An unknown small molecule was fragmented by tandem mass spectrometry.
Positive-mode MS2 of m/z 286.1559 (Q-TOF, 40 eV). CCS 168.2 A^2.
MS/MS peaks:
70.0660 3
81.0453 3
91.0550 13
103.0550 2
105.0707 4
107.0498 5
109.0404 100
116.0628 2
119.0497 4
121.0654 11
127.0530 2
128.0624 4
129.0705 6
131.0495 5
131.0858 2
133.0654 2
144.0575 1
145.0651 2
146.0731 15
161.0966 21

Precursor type [M+H]+; M(neutral) = 286.1559 - 1.0073 = 285.1486 Da.
For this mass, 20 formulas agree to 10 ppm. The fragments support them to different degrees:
C16H19N3O2 +3.1 ppm, 99%
C11H20ClN7 +6.1 ppm, 94%
C9H16FN9O +8.6 ppm, 99%
Tie-break: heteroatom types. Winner C16H19N3O2 (+3.1 ppm, RDBE 9); runner-up C9H16FN9O needs more element kinds.
Product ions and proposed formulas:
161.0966 C11H13O+, loss of C5H7N3O
146.0731 C8H8N3+, loss of C8H12O2
121.0654 C8H9O+, loss of C8H11N3O
109.0404 C5H5N2O+, loss of C11H15NO
91.0550 C7H7+, loss of C9H13N3O2; benzyl/tropylium
Putative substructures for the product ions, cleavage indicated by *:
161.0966 *CCCC(*)c1ccc(OC)cc1
121.0654 *C(*)c1ccc(OC)cc1
109.0404 *C(=O)c1nc[nH]c1C
Formula C16H19N3O2 - structure COc1ccc(C2CCCN2C(=O)c2nc[nH]c2C)cc1.
